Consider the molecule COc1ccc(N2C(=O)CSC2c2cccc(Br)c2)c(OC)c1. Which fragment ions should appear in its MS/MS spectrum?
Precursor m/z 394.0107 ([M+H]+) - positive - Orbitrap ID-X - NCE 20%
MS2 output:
(134.018 m/z, 5) [C8H6S+]
(163.063 m/z, 5) [C9H9NO2+]
(194.081 m/z, 17) [C10H12NO3+]
(240.932 m/z, 5) [C9H6BrOS+]
(320.029 m/z, 100) [C15H15BrNO2+]
(394.012 m/z, 7) [C17H17BrNO3S+]
